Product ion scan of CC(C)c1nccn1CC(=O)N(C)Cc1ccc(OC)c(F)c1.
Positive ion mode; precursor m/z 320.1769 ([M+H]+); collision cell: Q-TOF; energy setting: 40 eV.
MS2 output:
139.056;100(C8H8FO+) 96.069;13(C5H8N2+) 320.177;8(C17H23FN3O2+) 151.088;6 109.077;5 210.093;5(C11H13FNO2+) 180.114;3 111.092;3(C6H11N2+)
Ion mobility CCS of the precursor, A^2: 175.3
